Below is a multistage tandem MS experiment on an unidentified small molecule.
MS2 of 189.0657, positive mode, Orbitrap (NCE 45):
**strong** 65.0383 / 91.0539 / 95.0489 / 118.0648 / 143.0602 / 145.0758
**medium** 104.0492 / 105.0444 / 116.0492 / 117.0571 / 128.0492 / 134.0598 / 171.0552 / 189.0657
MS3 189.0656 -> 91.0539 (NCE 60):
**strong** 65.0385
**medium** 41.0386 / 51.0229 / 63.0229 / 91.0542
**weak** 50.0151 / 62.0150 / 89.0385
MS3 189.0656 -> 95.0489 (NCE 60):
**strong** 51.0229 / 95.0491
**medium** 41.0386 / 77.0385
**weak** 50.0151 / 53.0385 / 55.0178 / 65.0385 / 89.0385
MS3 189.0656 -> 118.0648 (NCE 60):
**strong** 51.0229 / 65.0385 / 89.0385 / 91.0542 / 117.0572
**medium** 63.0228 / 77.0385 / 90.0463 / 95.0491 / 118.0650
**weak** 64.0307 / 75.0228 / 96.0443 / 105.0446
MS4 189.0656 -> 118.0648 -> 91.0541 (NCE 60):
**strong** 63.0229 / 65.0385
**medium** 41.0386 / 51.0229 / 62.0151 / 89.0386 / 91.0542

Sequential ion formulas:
C10H9N2O2+ -(C4H2N2O)-> C6H7O+
{"adduct": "[M+H]+", "formula": "C10H8N2O2", "smiles": "c1(C(=O)O)cccc(-n2cccn2)c1", "name": "3-(1H-pyrazol-1-yl)benzoic acid"}
